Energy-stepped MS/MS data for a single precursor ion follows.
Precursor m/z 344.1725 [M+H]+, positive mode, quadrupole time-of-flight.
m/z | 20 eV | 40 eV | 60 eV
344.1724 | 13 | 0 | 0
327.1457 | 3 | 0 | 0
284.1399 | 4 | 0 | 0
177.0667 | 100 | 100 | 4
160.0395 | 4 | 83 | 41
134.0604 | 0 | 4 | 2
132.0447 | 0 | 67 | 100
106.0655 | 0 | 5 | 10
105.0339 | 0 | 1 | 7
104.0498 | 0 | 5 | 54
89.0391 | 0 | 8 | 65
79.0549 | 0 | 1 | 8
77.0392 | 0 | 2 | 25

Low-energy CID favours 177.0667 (C9H9N2O2+), whereas high-energy CID favours 132.0447 (C8H6NO+).
- what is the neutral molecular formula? C17H21N5O3
- State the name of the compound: ({4-[4-(3-methyl-1,2,4-oxadiazol-5-yl)piperidine-1-carbonyl]phenyl}methyl)urea
- Please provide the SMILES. Cc1noc(C2CCN(C(=O)c3ccc(CNC(N)=O)cc3)CC2)n1
